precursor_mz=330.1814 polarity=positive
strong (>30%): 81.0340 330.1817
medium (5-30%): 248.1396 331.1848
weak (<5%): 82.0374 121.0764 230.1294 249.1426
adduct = [M+H]+
formula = C18H23N3O3
fragments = 248.1396 C13H18N3O2+, 121.0764 C7H9N2+, 81.0340 C5H5O+
name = 4-(dimethylamino)-N-[(furan-2-yl)methyl]-N-[(oxolan-2-yl)methyl]pyridine-2-carboxamide
smiles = CN(C)c1ccnc(C(=O)N(Cc2ccco2)CC2CCCO2)c1
instrument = Bruker timsTOF Pro 2
collision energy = stepped 20/40/60 eV
ccs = 179.2
